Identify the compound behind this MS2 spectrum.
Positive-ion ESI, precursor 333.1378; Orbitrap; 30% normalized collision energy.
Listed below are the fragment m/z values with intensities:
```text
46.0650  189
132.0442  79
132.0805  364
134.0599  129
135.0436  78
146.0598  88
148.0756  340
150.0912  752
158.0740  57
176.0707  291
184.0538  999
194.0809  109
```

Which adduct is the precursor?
[M+H]+
Neutral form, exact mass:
332.1307
Which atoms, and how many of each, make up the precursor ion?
C16H21N4O2S+
Which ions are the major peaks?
184.0538 C7H10N3OS+; 150.0912 C9H12NO+; 132.0805 C9H10N+
What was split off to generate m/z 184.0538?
C9H11NO
Give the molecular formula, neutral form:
C16H20N4O2S
How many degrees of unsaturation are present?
9
Which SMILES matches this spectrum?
CCCCc1nnc(NC(=O)N2CC(CO)c3ccccc32)s1
